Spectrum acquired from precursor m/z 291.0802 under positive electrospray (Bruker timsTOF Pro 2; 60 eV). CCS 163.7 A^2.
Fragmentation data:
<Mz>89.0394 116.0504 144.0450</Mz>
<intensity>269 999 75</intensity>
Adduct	[M+H]+
Neutral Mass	290.0725
Formula	C14H14N2O3S
Groups	carboxylic acid, amide, thioether, benzene ring, indole
Name	3-(1H-indole-7-amido)thiolane-3-carboxylic acid
Smiles	OC(=O)C1(NC(=O)c2cccc3cc[nH]c23)CCSC1
